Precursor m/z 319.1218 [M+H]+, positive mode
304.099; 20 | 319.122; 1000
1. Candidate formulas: C11H23FO7S (-1.0 ppm), C15H18N4O2S (-1.6 ppm), C10H18F4N4OS (+2.4 ppm), C7H20ClFN8OS (-2.5 ppm), C10H21F3N4S2 (-4.6 ppm); 26 CHNOPSFCl formulas within 5 ppm
2. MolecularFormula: C15H18N4O2S
3. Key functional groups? amide, methoxy, aniline nitrogen, thioether, benzene ring, pyrimidine
4. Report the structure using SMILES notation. COc1ccc(NC(C)=O)cc1Nc1nc(SC)ncc1C
5. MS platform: Orbitrap ID-X
6. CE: NCE 20%
